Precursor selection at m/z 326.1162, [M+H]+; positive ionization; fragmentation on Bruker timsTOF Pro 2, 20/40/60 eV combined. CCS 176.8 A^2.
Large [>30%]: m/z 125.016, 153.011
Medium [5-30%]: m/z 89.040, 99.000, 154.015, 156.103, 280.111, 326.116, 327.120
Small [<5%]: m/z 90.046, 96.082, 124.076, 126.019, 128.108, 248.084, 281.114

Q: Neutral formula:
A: C16H20ClNO4
Q: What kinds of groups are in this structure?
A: carboxylic acid; amide; methoxy; benzene ring; piperidine; aryl chloride
Q: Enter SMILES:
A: c1(C(=O)N2CCC(COC)(C(=O)O)CC2)ccc(C)c(Cl)c1
Q: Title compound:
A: 1-(3-chloro-4-methylbenzoyl)-4-(methoxymethyl)piperidine-4-carboxylic acid
